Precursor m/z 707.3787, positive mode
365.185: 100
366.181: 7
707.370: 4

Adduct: [2M+Na]+
Formula: C20H26N2O3
Precursor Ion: C40H52N4NaO6+
Instrument: Bruker timsTOF Pro 2
Collision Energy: 20 eV
Ccs: 271.2
